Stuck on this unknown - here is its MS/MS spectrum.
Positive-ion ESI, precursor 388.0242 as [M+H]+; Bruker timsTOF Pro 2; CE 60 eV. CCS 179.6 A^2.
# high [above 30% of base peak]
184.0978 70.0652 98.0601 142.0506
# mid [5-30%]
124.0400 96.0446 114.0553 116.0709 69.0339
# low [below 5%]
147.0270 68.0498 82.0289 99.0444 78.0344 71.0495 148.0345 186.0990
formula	C15H18BrNO4S
smiles	O=C(O)C1CCN(C(=O)CCCS(=O)c2ccc(Br)cc2)C1
